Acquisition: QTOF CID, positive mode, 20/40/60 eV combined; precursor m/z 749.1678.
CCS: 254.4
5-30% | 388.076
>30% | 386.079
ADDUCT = [2M+Na]+
FORMULA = C16H17N3O5S
